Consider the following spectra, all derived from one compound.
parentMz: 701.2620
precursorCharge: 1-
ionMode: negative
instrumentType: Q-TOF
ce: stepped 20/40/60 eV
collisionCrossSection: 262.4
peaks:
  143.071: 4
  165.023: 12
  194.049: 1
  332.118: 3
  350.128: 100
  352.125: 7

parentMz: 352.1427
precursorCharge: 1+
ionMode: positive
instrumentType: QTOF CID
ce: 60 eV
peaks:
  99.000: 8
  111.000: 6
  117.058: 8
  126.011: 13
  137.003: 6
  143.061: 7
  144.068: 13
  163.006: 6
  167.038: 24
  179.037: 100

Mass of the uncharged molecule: 351.1346 from 701.2620 as [2M-H]-; 351.1354 from 352.1427 as [M+H]+.
Candidate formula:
C17H22ClN3O3
Which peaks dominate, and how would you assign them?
from the [2M-H]- precursor, 350.128 C17H21ClN3O3-, 165.023 C8H6ClN2-, 143.071 C7H11O3-
Compound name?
3-{[(6-chloro-1-methyl-1H-1,3-benzodiazol-2-yl)methyl]amino}-2-(oxan-4-yl)propanoic acid
Which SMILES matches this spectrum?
Cn1c(CNCC(C(=O)O)C2CCOCC2)nc2ccc(Cl)cc21
